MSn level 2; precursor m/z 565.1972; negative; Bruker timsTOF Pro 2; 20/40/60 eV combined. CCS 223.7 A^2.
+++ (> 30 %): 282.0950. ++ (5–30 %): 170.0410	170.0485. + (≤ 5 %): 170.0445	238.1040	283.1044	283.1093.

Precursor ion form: [2M-H]-. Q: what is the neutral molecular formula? C14H15F2NO3. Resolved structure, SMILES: O=C(NC1CCCC1C(=O)O)c1ccc(C(F)F)cc1.
